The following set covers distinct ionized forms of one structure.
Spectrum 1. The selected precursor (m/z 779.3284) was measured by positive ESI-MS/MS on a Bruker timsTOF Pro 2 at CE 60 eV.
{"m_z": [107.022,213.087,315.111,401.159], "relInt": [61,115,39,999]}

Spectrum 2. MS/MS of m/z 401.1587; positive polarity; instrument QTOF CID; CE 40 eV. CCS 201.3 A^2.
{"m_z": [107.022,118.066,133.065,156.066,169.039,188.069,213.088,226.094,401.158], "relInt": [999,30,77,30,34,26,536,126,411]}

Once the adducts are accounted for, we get 378.1696 from 779.3284 as [2M+Na]+; 378.1695 from 401.1587 as [M+Na]+.
FORMULA	C21H22N4O3
FRAGMENTS	from the [2M+Na]+ precursor, 401.159 C21H22N4NaO3+; 315.111 C18H16N2NaO2+; 107.022 C3H4N2NaO+
SMILES	c1cc(OC)ccc1-c1cnc(CNc2ccccc2CN2CCNC2=O)o1
